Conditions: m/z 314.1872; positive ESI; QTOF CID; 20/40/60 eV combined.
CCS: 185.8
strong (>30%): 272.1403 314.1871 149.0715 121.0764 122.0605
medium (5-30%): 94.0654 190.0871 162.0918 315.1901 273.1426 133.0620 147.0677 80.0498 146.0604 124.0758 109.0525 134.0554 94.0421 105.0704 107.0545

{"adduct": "[M+H]+", "formula": "C18H23N3O2", "groups": "amide; benzene ring; pyrazole", "smiles": "c1cc(OC(C)C)ccc1N(C)C(=O)C1CC1c1cnn(C)c1", "name": "(1R,2R)-N-methyl-2-(1-methyl-1H-pyrazol-4-yl)-N-[4-(propan-2-yloxy)phenyl]cyclopropane-1-carboxamide"}
